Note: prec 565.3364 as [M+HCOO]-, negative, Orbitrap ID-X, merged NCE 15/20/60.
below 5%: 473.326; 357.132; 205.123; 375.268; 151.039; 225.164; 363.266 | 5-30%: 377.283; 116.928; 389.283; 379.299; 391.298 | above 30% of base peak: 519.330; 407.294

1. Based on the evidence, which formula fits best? C30H48O7
2. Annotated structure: CC1(C)CCC2(C(=O)O)CCC3(C)C(=CCC4C5(C)CC(O)C(O)C(CO)(CO)C5CCC43C)C2C1O
3. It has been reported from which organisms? Poraqueiba guianensis
